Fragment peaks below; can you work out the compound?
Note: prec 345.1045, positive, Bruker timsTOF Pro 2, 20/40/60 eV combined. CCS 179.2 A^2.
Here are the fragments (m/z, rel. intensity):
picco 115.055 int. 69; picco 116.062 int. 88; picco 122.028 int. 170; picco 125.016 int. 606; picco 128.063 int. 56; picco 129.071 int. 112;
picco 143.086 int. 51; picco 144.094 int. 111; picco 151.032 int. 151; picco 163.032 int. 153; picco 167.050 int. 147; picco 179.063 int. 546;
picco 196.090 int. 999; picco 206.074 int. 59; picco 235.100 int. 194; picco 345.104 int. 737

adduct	[M+H]+
neutral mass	344.0961
precursor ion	C15H22ClN2O3S+
fragments	235.100 C13H16ClN2+; 196.090 C11H15ClN+; 125.016 C7H6Cl+
diagnostic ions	125.016 = chlorobenzyl
formula	C15H21ClN2O3S
rdbe	6
groups	amide, sulfonamide, benzene ring, piperidine, aryl chloride
smiles	CCS(=O)(=O)NCC(=O)N1CCCCC1c1cccc(Cl)c1
